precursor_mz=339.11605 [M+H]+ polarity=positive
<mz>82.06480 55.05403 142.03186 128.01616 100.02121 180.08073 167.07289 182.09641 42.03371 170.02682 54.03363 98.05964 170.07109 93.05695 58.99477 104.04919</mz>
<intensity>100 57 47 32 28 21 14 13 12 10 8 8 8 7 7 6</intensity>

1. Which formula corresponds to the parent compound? C19H18N2O2S
2. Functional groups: amide; thioether; benzene ring
3. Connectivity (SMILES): Cc1oc(SCC(=O)N(c2ccccc2)c2ccccc2)nc1C
4. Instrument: Orbitrap ID-X
5. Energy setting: NCE 60
